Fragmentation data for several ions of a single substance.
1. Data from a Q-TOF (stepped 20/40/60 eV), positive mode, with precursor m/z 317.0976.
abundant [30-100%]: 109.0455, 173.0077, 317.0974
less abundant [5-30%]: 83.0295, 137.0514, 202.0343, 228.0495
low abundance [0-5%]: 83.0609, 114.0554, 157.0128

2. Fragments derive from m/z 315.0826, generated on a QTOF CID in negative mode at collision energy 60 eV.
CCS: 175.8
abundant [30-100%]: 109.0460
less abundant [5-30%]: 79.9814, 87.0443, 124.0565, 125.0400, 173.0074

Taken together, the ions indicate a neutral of 316.0903 from 317.0976 as [M+H]+, 316.0899 from 315.0826 as [M-H]-.
1. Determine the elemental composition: C13H17FN2O4S
2. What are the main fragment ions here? from the [M-H]- precursor, 173.0074 C7H6FO2S-; 109.0460 C7H6F-; 87.0443 C4H7O2-; 79.9814 H2NO2S-
3. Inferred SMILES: COCC(=O)NC1CN(S(=O)(=O)c2ccc(F)c(C)c2)C1
